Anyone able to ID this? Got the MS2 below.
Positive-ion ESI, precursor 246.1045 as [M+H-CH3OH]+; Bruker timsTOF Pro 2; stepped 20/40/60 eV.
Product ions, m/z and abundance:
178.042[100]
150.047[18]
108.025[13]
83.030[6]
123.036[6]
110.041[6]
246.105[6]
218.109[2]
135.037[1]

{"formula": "C14H16FN3O2", "smiles": "c1cc(F)cc2[nH]c(NC(=O)C(C)(OC)C3CC3)nc12"}
